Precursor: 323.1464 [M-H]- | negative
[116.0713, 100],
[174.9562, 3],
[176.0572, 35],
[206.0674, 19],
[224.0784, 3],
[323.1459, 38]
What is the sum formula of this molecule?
C13H20N6O4
Loss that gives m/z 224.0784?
C5H9NO
State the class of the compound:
Carboxylic acids and derivatives / Amino acids, peptides, and analogues
Functional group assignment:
ester, primary amine, imidazole, pyrimidine
In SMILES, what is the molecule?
CC(C)C(N)C(=O)OCCOCn1cnc2c(=O)nc(N)[nH]c21
Substance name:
Valacyclovir
MS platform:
Orbitrap ID-X
Which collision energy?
NCE 20
